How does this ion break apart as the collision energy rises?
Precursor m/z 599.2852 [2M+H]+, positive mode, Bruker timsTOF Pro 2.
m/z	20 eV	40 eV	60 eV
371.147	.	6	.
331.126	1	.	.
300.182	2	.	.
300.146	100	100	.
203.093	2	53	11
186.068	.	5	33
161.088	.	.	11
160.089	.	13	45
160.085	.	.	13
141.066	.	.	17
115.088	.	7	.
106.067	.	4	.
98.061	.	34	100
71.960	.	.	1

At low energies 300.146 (C15H18N5O2+) dominates the spectrum; 98.061 (C5H8NO+) does so at high energies.
FRAGMENTS: 300.146 C15H18N5O2+, 203.093 C10H11N4O+, 186.068 C10H8N3O+, 141.066 C6H9N2O2+, 98.061 C5H8NO+
FORMULA: C15H17N5O2
SMILES: CN1CC(NC(=O)Nc2cnn(-c3ccccc3)c2)CC1=O
